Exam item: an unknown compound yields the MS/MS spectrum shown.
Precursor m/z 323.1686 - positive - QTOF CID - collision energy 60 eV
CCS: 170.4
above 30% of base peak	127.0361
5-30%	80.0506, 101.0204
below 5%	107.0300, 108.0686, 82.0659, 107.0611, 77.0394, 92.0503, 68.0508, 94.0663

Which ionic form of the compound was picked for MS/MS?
[M+H]+
Annotate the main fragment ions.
127.0361 C7H5F2+, 108.0686 C6H8N2+
Give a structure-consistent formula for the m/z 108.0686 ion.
C6H8N2+
What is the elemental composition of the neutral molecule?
C16H20F2N4O
Unsaturation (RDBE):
8
Which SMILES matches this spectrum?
COC1CN(CCCc2c(F)cccc2F)CC1c1c[nH]nn1
